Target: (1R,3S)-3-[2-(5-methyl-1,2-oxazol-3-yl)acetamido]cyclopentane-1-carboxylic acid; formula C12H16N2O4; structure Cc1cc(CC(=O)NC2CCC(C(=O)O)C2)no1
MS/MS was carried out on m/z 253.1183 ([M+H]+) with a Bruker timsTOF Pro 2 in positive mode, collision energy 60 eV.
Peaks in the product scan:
(67.0544 | 0.068) = C5H7+
(69.0692 | 0.058) = C5H9+
(82.0287 | 0.086) = C4H4NO+
(84.0443 | 0.435) = C4H6NO+
(84.0801 | 0.107) = C5H10N+
(92.0504 | 0.028) = C6H6N+
(94.0644 | 0.027) = C6H8N+
(95.0499 | 0.032) = C6H7O+
(96.0451 | 0.490) = C5H6NO+
(112.0759 | 1.000) = C6H10NO+
(123.0549 | 0.098) = C6H7N2O+
(124.0398 | 0.294) = C6H6NO2+
